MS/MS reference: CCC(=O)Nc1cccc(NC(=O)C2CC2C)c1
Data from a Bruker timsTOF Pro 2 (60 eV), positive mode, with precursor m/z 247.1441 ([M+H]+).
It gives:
m/z,Relative [%],ion
80.050,5,C5H6N+
82.066,6,C5H8N+
83.050,7,C5H7O+
92.050,100,C6H6N+
104.050,2,C7H6N+
107.061,2,C6H7N2+
108.069,20,C6H8N2+
109.077,69,C6H9N2+
110.061,2,
130.066,2,C9H8N+
CCS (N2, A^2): 159.9
